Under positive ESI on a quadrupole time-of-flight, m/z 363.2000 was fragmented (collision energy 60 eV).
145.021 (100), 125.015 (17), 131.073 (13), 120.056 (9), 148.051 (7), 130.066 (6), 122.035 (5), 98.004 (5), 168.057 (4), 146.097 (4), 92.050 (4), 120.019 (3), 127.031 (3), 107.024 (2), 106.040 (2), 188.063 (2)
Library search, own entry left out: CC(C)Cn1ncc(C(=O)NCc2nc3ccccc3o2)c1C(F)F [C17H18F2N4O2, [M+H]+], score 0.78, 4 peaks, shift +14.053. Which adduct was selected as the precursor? [M+H]+. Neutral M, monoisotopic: 362.1918. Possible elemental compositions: C19H24F2N4O (+2.5 ppm), C15H30ClF3N2O2 (-5.7 ppm), C14H24F6N4 (+6.1 ppm); 47 CHNOPSFCl formulas within 10 ppm. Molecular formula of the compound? C19H24F2N4O. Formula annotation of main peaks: 168.057 C7H7FN3O+; 145.021 C5H3F2N2O+; 125.015 C5H2FN2O+; 92.050 C6H6N+. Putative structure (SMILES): n1(CC(C)C)ncc(C(=O)N2CCN(C)c3ccccc3C2)c1C(F)F.
